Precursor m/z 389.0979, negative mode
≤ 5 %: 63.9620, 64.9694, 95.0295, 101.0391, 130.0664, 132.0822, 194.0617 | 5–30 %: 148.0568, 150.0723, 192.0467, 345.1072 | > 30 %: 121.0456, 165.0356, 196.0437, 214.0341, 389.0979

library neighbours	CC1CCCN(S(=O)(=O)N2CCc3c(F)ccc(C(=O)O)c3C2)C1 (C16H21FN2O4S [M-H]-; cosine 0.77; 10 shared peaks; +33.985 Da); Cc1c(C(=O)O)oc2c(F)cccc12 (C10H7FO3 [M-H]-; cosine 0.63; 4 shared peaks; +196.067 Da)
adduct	[M-H]-
formula	C19H19FN2O4S
name	6-fluoro-2-(1,2,3,4-tetrahydroisoquinoline-2-sulfonyl)-1,2,3,4-tetrahydroisoquinoline-8-carboxylic acid
smiles	C1CN(S(=O)(=O)N2CCc3ccccc3C2)Cc2c1cc(F)cc2C(=O)O
instrument	Bruker timsTOF Pro 2
collision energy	stepped 20/40/60 eV
ccs	197.6
